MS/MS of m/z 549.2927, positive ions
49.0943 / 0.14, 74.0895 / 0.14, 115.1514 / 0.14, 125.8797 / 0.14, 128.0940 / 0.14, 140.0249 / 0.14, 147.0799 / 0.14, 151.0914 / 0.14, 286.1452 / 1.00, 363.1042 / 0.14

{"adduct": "[2M+Na]+", "formula": "C15H21NO3", "smiles": "c1ccc(O)c(CC(=O)NCC2(O)CCCCC2)c1", "instrument": "Bruker timsTOF Pro 2", "collision_energy": "60 eV", "ccs": "223.8"}
